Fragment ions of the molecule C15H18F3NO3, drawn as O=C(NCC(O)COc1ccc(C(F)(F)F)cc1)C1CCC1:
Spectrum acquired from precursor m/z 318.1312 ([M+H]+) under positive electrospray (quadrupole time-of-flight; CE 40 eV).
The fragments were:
**dominant, > 30 %** 83.049 / 133.045 / 153.052 / 156.102 / 173.058 / 175.037 / 201.052 / 236.088
**intermediate, 5–30 %** 74.060 / 84.080 / 127.035 / 128.070 / 145.027 / 147.042 / 159.041 / 181.047
Ion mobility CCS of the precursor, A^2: 176.4
